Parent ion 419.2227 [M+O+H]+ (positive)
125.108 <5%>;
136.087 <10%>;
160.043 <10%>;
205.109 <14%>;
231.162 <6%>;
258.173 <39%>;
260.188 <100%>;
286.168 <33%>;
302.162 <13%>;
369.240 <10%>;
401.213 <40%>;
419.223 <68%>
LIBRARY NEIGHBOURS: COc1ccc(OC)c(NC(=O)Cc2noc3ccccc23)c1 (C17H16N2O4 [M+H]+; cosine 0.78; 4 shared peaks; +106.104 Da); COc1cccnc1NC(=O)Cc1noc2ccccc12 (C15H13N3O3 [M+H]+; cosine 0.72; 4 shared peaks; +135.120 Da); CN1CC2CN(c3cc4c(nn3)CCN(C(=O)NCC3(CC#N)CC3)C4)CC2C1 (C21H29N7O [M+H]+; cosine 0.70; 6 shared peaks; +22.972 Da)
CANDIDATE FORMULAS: C20H30N6OS (+0.8 ppm), C19H31F5O3 (+2.9 ppm), C18H36ClFO6 (+5.1 ppm); 76 CHNOPSFCl formulas within 10 ppm
FORMULA: C20H30N6OS
FRAGMENTS: 401.213 C20H29N6OS+; 286.168 C15H20N5O+; 260.188 C14H22N5+; 258.173 C14H20N5+; 205.109 C10H13N4O+
SMILES: CN1CC2CN(c3cc4c(nn3)CCN(C(=O)NCC3CCCS3)C4)CC2C1
INSTRUMENT: Bruker timsTOF Pro 2
COLLISION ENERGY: 40 eV
CCS: 191.4
